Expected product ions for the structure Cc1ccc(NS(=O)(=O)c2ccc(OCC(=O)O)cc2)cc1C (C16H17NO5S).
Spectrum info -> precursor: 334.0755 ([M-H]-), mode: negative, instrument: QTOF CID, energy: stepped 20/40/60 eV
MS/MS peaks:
30-100% | 276.070 [C14H14NO3S-]
5-30% | 92.026 [C6H4O-] 93.034 [C6H5O-] 108.021 119.074 [C8H9N-] 155.989 [C6H4O3S-]
